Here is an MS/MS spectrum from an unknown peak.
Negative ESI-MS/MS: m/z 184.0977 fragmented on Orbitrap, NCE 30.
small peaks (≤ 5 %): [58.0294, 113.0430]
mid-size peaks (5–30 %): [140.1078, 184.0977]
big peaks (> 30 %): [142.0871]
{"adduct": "[M-H]-", "neutral_mass": "185.1052", "precursor_ion": "C9H14NO3-", "fragments": "142.0871 C7H12NO2-, 140.1078 C8H14NO-, 58.0294 C2H4NO-", "neutral_losses": "C2H2O (ketene) to 142.0871; CO2 (carbon dioxide) to 140.1078", "formula": "C9H15NO3", "rdbe": "3", "groups": "carboxylic acid; amide", "smiles": "CC(=O)NC(C(=O)O)C1CCCC1"}
